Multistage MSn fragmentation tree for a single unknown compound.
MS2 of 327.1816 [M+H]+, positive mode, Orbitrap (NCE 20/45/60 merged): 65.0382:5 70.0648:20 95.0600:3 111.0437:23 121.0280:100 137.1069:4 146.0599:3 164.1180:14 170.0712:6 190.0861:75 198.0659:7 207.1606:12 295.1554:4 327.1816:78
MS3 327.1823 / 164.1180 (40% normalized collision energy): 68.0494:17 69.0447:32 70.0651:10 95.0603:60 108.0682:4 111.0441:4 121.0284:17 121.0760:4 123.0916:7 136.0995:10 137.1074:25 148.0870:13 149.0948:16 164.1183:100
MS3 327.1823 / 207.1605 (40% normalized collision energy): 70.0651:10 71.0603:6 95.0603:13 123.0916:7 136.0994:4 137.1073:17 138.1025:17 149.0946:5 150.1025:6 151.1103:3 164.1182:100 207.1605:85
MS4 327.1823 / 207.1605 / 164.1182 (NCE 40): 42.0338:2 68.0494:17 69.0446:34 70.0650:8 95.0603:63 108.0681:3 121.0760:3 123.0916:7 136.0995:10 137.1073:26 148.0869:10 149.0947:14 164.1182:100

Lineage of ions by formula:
C18H23N4O2+, minus C9H9NO2 gives C9H14N3+
C18H23N4O2+, minus C7H4O2 gives C11H19N4+, minus C2H5N gives C9H14N3+
FORMULA: C18H22N4O2
SMILES: CC(C)c1nccc(N2CCN(C(=O)c3cccc(O)c3)CC2)n1
